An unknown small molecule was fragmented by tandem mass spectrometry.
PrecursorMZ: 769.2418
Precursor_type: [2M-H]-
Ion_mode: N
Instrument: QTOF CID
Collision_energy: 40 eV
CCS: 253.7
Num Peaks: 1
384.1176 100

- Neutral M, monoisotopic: 385.1249
- Determine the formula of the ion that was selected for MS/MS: C34H35F6N6O8-
- Which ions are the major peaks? 384.1176 C17H17F3N3O4-
- What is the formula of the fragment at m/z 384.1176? C17H17F3N3O4-
- Write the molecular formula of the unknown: C17H18F3N3O4
- RDB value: 9
- Key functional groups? carboxylic acid, amide, lactam, pyridine, piperidine, trifluoromethyl
- Candidate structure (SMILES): O=C(O)C1CC(=O)N(C2CCN(C(=O)c3ncccc3C(F)(F)F)CC2)C1
